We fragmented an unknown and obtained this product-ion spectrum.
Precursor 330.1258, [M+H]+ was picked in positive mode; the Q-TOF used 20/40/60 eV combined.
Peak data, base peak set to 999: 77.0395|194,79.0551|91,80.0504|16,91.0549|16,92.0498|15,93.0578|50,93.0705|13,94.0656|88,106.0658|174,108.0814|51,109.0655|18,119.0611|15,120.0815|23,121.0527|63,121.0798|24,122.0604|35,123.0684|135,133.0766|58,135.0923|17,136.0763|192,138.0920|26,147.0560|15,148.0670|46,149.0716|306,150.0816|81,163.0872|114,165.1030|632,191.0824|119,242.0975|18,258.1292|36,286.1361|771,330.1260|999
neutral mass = 329.1176
precursor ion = C17H17FN3O3+
fragments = 286.1361 C16H17FN3O+, 133.0766 C8H9N2+, 123.0684 C7H9NO+, 122.0604 C7H8NO+, 121.0527 C7H7NO+, 94.0656 C6H8N+, 93.0578 C6H7N+
formula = C17H16FN3O3
rdbe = 11
groups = methoxy; benzene ring; pyridine; aryl fluoride
smiles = COc1c(C)cnc(Cn2nc(-c3ccc(F)cc3)oc2=O)c1C
name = 5-(4-fluorophenyl)-3-[(4-methoxy-3,5-dimethylpyridin-2-yl)methyl]-2,3-dihydro-1,3,4-oxadiazol-2-one
